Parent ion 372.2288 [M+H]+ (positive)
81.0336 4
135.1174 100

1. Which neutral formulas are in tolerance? C16H32F3N3OS (-0.8 ppm), C21H29N3O3 (+1.7 ppm), C13H34ClN7OS (-5.1 ppm), C16H29F4N3O2 (+5.2 ppm), C14H26FN9O2 (+5.9 ppm); 42 CHNOPSFCl formulas within 10 ppm
2. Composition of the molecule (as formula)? C21H29N3O3
3. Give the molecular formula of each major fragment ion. 135.1174 C10H15+, 81.0336 C5H5O+
4. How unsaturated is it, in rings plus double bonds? 9
5. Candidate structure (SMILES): C1C2CC3CC(C2)CC1(C(=O)N1CCN(C(=O)NCc2ccco2)CC1)C3
6. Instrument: Bruker timsTOF Pro 2
7. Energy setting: 40 eV
8. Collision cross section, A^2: 188.6
